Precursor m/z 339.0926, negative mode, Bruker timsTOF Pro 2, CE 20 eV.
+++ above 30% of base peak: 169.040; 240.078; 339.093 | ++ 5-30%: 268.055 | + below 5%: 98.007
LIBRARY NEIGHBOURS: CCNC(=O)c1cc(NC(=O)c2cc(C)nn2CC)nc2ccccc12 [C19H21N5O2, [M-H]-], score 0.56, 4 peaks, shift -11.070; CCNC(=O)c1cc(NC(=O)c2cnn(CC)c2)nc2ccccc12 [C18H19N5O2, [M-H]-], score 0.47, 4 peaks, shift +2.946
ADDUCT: [M-H]-
CANDIDATE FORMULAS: C17H16N4O2S (+1.4 ppm), C13H24O6S2 (-4.6 ppm), C14H20N4O2S2 (-8.5 ppm); 90 CHNOPSFCl formulas within 10 ppm
FORMULA: C17H16N4O2S
FRAGMENTS: 268.055 C14H10N3OS-, 240.078 C13H10N3O2-, 169.040 C10H5N2O-
SMILES: O=C(NCC)c1cc(NC(=O)c2cnc(C)s2)nc2ccccc12
